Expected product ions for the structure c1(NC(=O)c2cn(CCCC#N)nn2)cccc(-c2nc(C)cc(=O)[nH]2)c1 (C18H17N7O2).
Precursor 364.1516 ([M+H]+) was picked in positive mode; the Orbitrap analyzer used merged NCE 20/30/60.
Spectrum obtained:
> 30 %:
84.044 / 153.066 / 159.055 / 242.092 / 252.077 / 253.108 / 318.135 / 364.151 [C18H18N7O2+]
5–30 %:
42.034 [C2H4N+] / 67.018 / 68.013 / 68.049 [C4H6N+] / 97.076 / 119.060 / 129.045 / 145.040 / 202.097 [C11H12N3O+] / 212.082 [C12H10N3O+] / 228.077 [C12H10N3O2+] / 336.145
